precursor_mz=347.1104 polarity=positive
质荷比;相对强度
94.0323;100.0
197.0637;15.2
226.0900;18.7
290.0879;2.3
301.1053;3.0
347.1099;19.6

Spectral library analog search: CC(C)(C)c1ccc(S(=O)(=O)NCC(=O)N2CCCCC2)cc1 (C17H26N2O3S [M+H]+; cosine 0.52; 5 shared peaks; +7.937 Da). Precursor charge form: [M+H]+. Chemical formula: C14H22N2O4S2. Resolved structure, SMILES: CC(C)(C)c1ccc(S(=O)(=O)NCC(=O)N=S(C)(C)=O)cc1. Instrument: Bruker timsTOF Pro 2. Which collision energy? 20 eV. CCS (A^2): 186.6.
